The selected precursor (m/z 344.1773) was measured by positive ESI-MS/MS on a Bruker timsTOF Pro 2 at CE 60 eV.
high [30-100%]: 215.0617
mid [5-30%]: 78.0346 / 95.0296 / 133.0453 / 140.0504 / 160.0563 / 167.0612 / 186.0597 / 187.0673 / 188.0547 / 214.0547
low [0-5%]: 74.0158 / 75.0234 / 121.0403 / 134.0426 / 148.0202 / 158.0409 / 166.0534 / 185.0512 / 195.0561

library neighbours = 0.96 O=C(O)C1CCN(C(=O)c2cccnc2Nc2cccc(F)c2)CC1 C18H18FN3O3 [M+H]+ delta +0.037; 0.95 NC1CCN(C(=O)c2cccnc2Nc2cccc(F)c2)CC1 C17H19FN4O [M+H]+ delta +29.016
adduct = [M+H]+
candidate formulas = C19H22FN3O2 (+1.2 ppm), C9H20F3N9O2 (+2.4 ppm), C14H23ClFN7 (+3.7 ppm), C11H21N9O4 (-4.7 ppm); 41 CHNOPSFCl formulas within 10 ppm
formula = C19H22FN3O2
fragments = 215.0617 C12H8FN2O+, 214.0547 C12H7FN2O+, 187.0673 C11H8FN2+, 186.0597 C11H7FN2+, 95.0296 C6H4F+
smiles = CC1CN(C(=O)c2cccnc2Nc2cccc(F)c2)CC(C)(C)O1
